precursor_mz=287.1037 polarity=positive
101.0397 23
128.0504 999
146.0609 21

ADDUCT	[M+H]+
CANDIDATE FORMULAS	C14H19ClO4 (-2.7 ppm), C15H14N2O4 (+3.7 ppm), C9H16F2N2O6 (-4.3 ppm), C12H18ClF3O2 (+5.9 ppm); 40 CHNOPSFCl formulas within 10 ppm
FORMULA	C15H14N2O4
PRECURSOR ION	C15H15N2O4+
GROUPS	carboxylic acid; amide; benzene ring; pyridine; morpholine
SMILES	O=C(O)C1COCCN1C(=O)c1nccc2ccccc12
NAME	4-(isoquinoline-1-carbonyl)morpholine-3-carboxylic acid
INSTRUMENT	Bruker timsTOF Pro 2
COLLISION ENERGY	40 eV
CCS	160.7
